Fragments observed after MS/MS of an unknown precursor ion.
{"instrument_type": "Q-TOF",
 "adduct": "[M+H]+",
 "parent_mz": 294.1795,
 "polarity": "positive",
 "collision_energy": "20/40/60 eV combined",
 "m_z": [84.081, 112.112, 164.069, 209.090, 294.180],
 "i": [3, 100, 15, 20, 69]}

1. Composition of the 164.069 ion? C7H9F3N+
2. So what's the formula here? C13H22F3N3O
3. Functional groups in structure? amide; tertiary amine; piperidine; pyrrolidine; trifluoromethyl
4. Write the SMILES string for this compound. NC(=O)C1CN(CCN2CCCCC2)CC1C(F)(F)F
